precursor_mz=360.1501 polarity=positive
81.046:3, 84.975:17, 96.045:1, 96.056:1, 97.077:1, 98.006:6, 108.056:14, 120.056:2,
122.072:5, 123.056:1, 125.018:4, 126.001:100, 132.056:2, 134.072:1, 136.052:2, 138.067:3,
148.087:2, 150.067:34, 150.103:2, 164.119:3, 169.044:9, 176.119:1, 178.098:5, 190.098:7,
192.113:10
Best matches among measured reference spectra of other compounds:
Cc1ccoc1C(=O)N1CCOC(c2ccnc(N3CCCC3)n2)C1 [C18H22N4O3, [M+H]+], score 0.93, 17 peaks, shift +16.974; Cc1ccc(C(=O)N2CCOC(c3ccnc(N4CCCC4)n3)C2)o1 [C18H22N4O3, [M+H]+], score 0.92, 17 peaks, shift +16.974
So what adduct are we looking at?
[M+H]+
Elemental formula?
C17H21N5O2S
Deduced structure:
Cc1nscc1C(=O)N1CCOC(c2ccnc(N3CCCC3)n2)C1
Substance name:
4-(3-methyl-1,2-thiazole-4-carbonyl)-2-[2-(pyrrolidin-1-yl)pyrimidin-4-yl]morpholine
Which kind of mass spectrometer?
Bruker timsTOF Pro 2
Collision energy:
60 eV
Collision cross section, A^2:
185.8
